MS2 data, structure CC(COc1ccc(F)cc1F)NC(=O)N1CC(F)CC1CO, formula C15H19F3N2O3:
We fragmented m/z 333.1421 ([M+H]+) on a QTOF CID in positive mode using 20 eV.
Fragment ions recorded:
weak: 171.0620 [C9H9F2O+] | medium: 188.0889 102.0718 [C5H9FN+] 146.0614 [C6H9FNO2+] | strong: 120.0824 [C5H11FNO+] 333.1426 [C15H20F3N2O3+]
